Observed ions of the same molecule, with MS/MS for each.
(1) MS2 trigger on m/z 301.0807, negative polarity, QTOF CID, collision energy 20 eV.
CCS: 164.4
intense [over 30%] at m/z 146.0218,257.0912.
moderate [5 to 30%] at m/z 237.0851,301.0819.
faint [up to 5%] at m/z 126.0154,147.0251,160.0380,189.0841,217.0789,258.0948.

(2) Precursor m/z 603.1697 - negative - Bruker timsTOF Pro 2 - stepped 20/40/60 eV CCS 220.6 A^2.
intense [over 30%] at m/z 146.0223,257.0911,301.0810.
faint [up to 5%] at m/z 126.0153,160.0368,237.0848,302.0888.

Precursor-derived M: 302.0880 from 301.0807 as [M-H]-; 302.0885 from 603.1697 as [2M-H]-.
Which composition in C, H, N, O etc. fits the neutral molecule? C13H13F3N2O3. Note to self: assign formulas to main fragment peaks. from the [M-H]- precursor, 257.0912 C12H12F3N2O-, 146.0218 C6H3F3N-. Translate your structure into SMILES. n1cccc(C(F)(F)F)c1C(=O)N1CCCC1CC(=O)O. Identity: 2-{1-[3-(trifluoromethyl)pyridine-2-carbonyl]pyrrolidin-2-yl}acetic acid.
